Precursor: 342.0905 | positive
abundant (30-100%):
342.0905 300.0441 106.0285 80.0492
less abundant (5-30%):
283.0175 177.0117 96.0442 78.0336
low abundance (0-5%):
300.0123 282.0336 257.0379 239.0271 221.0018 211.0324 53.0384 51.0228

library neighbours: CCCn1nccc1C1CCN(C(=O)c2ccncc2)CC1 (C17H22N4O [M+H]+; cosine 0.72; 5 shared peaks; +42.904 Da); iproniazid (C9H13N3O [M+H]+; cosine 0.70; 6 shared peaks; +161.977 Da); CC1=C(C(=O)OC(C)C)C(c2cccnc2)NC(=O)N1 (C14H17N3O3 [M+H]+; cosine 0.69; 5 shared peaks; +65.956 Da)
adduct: [M+H]+
neutral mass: 341.0834
candidate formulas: C17H15N3O3S (-0.6 ppm), C15H9F2N7O (-1.3 ppm), C12H10F3N7O2 (-4.6 ppm); 43 CHNOPSFCl formulas within 5 ppm
formula: C17H15N3O3S
groups: ester; amide; benzene ring; pyridine; thiazole
smiles: C(=O)(Nc1nc2ccc(C(=O)OC(C)C)cc2s1)c1cccnc1
instrument: Orbitrap ID-X
collision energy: merged NCE 20/30/60
